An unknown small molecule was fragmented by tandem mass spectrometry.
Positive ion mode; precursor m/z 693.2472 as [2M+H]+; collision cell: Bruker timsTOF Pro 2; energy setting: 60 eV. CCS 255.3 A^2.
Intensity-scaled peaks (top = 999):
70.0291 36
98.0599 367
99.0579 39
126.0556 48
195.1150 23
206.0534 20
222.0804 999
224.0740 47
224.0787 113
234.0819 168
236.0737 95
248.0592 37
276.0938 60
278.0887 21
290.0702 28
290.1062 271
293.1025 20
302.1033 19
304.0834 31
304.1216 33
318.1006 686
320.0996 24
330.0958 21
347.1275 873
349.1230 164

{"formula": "C17H19ClN4O2", "groups": "amide, lactam, aniline nitrogen, nitrile, benzene ring, piperazine, aryl chloride", "smiles": "N#Cc1ccc(N2CCN(C(=O)C3CCC(=O)NC3)CC2)c(Cl)c1"}
